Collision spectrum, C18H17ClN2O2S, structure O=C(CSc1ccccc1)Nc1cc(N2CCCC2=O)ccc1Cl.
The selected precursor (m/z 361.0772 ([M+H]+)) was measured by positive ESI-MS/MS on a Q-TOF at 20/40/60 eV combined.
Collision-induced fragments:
intense [> 30 %]: [211.064 [C10H12ClN2O+]]
moderate [5–30 %]: [123.027 [C7H7S+], 176.095 [C10H12N2O+], 121.077]
faint [≤ 5 %]: [361.078 [C18H18ClN2O2S+], 193.053 [C10H10ClN2+], 223.064 [C11H12ClN2O+]]
